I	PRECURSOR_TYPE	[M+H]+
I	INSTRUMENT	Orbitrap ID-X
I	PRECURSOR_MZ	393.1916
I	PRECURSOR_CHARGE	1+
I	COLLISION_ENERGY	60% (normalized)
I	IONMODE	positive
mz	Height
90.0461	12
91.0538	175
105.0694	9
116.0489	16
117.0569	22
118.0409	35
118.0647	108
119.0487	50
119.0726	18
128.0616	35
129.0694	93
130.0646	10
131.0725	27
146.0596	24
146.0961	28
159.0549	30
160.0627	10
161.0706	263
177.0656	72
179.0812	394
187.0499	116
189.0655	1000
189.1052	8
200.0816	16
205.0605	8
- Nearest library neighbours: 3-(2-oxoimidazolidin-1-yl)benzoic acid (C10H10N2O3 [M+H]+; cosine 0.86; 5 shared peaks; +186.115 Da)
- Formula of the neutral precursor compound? C22H24N4O3
- What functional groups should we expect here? amide; urea; benzene ring
- Structure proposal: CN(Cc1ccc(C(=O)NC2CC2)cc1)C(=O)c1cccc(N2CCNC2=O)c1
